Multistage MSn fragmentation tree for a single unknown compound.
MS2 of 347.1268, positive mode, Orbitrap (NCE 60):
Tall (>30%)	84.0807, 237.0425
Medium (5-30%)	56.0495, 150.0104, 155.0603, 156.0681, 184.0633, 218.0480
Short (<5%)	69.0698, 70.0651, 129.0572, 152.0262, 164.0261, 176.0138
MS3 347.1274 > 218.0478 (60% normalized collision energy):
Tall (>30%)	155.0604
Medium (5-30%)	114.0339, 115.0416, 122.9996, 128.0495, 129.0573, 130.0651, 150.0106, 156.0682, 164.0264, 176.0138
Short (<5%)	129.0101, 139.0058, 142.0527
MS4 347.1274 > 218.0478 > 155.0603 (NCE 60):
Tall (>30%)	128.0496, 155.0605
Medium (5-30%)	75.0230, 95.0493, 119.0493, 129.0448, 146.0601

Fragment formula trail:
C17H20ClN4O2+ -(C6H11NO2)-> C11H9ClN3+ -(CH2ClN)-> C10H7N2+
Question: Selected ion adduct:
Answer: [M+H]+
Question: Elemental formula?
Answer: C17H19ClN4O2
Question: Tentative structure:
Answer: Cc1cc(C(=O)NC2CCCCNC2=O)nn1-c1ccccc1Cl
